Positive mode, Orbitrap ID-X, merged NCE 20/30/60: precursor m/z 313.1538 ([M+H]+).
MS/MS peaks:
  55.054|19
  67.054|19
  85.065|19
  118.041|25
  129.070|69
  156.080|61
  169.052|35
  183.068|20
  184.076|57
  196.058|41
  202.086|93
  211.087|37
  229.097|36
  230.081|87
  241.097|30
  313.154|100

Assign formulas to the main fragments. 241.097 C14H13N2O2+; 229.097 C13H13N2O2+; 211.087 C13H11N2O+; 184.076 C12H10NO+; 183.068 C12H9NO+; 169.052 C11H7NO+; 156.080 C11H10N+; 67.054 C5H7+. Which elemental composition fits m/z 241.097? C14H13N2O2+. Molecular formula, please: C18H20N2O3. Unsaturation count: 10. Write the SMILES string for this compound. COc1ccccc1-c1ccc(C(=O)NC2CCOCC2)nc1.
